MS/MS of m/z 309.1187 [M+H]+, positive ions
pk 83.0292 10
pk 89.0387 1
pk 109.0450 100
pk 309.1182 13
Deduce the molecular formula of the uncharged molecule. C14H17FN4OS
Which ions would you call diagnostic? 109.0450 = fluorobenzyl
In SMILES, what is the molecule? Cc1nnc(SCc2ccc(F)cc2)n1CC(=O)N(C)C
MS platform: Bruker timsTOF Pro 2
Energy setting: 20/40/60 eV combined
Collision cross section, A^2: 167.0
